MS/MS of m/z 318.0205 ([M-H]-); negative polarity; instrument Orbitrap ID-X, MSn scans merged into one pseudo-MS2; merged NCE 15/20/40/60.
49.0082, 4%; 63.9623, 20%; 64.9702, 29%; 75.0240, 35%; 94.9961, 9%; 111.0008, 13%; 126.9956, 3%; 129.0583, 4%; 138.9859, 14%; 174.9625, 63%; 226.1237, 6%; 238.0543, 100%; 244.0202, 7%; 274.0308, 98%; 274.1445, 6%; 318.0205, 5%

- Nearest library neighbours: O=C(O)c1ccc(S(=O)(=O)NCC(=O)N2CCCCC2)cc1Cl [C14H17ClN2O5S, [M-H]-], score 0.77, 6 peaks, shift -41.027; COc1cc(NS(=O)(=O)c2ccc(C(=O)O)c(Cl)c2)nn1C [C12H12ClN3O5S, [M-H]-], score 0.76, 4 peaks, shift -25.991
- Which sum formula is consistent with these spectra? C12H14ClNO5S
- Exercise: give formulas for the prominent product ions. 274.0308 C11H13ClNO3S-; 238.0543 C11H12NO3S-; 174.9625 C6H4ClO2S-
- What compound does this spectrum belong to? 2-chloro-4-{[(3-methyloxetan-3-yl)methyl]sulfamoyl}benzoic acid
- Which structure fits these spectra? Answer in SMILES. c1c(S(=O)(=O)NCC2(C)COC2)ccc(C(=O)O)c1Cl
